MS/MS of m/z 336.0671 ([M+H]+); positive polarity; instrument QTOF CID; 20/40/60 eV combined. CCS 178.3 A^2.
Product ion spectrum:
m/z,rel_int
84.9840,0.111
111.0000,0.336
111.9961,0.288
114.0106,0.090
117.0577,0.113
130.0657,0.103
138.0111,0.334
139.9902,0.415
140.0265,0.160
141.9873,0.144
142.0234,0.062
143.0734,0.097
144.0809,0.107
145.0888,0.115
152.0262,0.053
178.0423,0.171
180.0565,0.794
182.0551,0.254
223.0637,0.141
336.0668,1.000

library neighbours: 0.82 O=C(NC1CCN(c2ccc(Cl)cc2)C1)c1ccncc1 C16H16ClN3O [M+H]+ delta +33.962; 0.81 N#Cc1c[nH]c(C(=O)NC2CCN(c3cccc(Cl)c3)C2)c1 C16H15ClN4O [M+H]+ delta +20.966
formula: C16H15Cl2N3O
fragments: 178.0423 C10H9ClN+, 139.9902 C6H3ClNO+, 138.0111 C7H5ClN+, 111.9961 C5H3ClN+, 111.0000 C6H4Cl+
smiles: O=C(NC1CCN(c2cccc(Cl)c2)C1)c1ccncc1Cl
